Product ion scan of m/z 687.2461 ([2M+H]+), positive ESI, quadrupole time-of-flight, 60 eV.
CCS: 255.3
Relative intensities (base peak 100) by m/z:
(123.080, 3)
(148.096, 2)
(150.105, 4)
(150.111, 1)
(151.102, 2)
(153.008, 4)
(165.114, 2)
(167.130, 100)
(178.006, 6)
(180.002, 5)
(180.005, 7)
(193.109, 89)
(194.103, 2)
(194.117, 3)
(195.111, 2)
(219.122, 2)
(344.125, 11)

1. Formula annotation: C17H18ClN5O
2. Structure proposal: Cn1cnnc1C1CCN(C(=O)c2[nH]c3ccccc3c2Cl)CC1
